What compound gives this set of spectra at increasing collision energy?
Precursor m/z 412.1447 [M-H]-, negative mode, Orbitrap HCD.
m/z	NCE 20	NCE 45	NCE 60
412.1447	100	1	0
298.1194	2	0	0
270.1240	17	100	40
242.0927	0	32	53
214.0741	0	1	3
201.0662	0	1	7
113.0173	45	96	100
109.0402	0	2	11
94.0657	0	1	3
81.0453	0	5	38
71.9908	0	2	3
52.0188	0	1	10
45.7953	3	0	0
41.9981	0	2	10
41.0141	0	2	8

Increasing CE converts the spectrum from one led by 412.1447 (C20H22N5O3S-) to one led by 113.0173 (C4H5N2S-).
{"fragments": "270.1240 C15H16N3O2-, 242.0927 C13H12N3O2-, 113.0173 C4H5N2S-, 109.0402 C5H5N2O-, 81.0453 C4H5N2-", "formula": "C20H23N5O3S", "smiles": "Cc1csc(NC(=O)CN2CCC3(CC2)NC(=O)N(Cc2ccccc2)C3=O)n1"}
